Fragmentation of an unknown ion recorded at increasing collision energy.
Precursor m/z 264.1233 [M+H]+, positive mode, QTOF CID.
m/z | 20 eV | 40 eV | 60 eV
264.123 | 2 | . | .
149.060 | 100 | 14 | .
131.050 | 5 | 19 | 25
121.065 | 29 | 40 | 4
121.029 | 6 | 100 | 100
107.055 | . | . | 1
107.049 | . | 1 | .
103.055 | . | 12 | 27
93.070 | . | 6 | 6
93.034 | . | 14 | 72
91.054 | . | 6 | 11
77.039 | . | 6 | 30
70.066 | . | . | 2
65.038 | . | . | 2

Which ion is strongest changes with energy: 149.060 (C9H9O2+) at the low end, 121.029 (C7H5O2+) at the high end.
1. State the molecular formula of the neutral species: C14H17NO4
2. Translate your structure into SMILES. CCOc1ccccc1C(=O)N1CCCC1C(=O)O
